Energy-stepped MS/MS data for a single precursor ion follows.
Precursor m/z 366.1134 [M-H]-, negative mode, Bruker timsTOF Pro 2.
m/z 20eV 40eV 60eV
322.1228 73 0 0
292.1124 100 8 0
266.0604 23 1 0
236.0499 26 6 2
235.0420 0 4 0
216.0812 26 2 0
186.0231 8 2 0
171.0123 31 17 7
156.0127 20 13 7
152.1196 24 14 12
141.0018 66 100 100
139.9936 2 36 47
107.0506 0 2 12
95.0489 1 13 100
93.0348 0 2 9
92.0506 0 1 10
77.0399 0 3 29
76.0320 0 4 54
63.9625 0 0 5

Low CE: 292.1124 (C14H18N3O2S-) most intense. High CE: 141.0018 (C6H5O2S-) most intense.
- Which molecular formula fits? C16H21N3O5S
- Putative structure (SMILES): CCC(C)n1nc(NS(=O)(=O)c2ccc(OC)c(C(=O)O)c2)cc1C
